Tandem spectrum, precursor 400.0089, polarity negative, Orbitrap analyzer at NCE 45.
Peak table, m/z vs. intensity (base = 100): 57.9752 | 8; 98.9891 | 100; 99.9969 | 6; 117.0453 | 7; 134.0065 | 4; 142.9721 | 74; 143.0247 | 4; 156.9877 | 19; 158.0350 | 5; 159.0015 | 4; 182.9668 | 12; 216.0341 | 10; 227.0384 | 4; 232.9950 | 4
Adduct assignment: [M-H]-. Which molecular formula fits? C17H12ClN5OS2. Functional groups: amide, thioether, benzene ring, aryl chloride. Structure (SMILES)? O=C(CSc1ccc(Cl)cc1)Nc1ccc(-c2nn3cnnc3s2)cc1.
